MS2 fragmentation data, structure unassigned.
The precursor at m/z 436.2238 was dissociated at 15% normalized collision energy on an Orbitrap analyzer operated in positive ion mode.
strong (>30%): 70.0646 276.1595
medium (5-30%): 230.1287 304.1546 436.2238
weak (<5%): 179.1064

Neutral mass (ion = [M+H]+): 436.2238 - 1.0073 = 435.2165 Da.
Considering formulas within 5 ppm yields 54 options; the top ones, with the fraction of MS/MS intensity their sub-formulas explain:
C18H29N9O2S +0.1 ppm, 100%
C22H30FN3O5 -1.0 ppm, 100%
C15H33ClF3N7S +1.5 ppm, 100%
C25H29N3O4 +1.6 ppm, 100%
Coverage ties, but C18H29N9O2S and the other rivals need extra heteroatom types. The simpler C25H29N3O4 is right (+1.6 ppm; RDBE 13).
Subformula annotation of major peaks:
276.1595 C16H22NO3+, loss of C9H8N2O
230.1287 C13H16N3O+, loss of C12H14O3
179.1064 C11H15O2+, loss of C14H15N3O2
70.0646 C4H8N+, loss of C21H22N2O4; pyrrolinium (proline/pyrrolidine immonium)
Each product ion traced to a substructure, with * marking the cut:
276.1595 *C1CCCN1C(=O)Cc1ccc(OCC)c(OCC)c1
230.1287 *N1CCCC1c1nc(-c2ccccc2C)no1
179.1064 *Cc1ccc(OCC)c(OCC)c1
70.0646 *C1CCCN1*
Everything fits 2-(3,4-DIETHOXYPHENYL)-1-{2-[3-(2-METHYLPHENYL)-1,2,4-OXADIAZOL-5-YL]PYRROLIDIN-1-YL}ETHAN-1-ONE, C25H29N3O4, SMILES CCOc1ccc(CC(=O)N2CCCC2c2nc(-c3ccccc3C)no2)cc1OCC.
